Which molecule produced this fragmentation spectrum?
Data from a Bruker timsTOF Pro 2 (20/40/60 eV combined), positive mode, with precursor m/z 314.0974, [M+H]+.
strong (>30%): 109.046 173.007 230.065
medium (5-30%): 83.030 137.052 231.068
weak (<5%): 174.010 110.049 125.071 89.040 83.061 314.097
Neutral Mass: 313.0896
Precursor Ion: C13H17FN3O3S+
Formula: C13H16FN3O3S
Smiles: CCC(NS(=O)(=O)c1ccc(F)c(C)c1)c1noc(C)n1
Name: 4-fluoro-3-methyl-N-[1-(5-methyl-1,2,4-oxadiazol-3-yl)propyl]benzene-1-sulfonamide
